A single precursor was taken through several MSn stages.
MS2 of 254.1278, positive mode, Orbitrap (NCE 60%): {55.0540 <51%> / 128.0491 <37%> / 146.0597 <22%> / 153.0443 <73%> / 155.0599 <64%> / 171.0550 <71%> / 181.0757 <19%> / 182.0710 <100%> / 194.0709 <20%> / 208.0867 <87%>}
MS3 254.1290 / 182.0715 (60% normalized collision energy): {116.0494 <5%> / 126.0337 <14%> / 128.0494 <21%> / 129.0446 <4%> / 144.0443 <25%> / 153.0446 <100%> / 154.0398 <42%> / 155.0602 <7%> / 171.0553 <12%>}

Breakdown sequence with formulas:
C15H16N3O+, minus C4H8O gives C11H8N3+
ADDUCT: [M+H]+
FORMULA: C15H15N3O
SMILES: N#Cc1cc2ccccc2nc1N1CCC(O)CC1
